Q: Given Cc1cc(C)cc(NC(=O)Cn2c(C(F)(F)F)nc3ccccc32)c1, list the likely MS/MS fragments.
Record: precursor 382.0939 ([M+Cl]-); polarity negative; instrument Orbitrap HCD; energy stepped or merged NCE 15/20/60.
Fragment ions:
346.1172 100
185.0324 82
68.9952 27
382.0942 8
